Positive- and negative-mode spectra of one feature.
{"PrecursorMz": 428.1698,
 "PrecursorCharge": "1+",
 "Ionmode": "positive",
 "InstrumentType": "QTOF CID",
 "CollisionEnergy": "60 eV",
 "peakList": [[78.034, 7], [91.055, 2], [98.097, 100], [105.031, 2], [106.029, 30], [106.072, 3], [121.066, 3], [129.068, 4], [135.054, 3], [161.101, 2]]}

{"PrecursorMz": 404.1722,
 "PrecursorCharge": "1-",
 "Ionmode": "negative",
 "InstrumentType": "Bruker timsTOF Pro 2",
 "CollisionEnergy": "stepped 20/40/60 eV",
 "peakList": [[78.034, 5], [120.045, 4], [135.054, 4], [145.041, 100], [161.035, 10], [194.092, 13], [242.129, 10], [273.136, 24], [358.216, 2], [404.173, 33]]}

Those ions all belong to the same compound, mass 405.1806 from 428.1698 as [M+Na]+, 405.1795 from 404.1722 as [M-H]-.
Neutral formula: C22H23N5O3
For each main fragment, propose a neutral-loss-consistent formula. from the [M-H]- precursor, 273.136 C14H17N4O2-, 242.129 C14H16N3O-, 194.092 C9H12N3O2-, 161.035 C8H5N2O2-, 145.041 C8H5N2O-
SMILES: C1CCCCN(C(=O)CNC(=O)c2cccnc2)C1c1noc(-c2ccccc2)n1
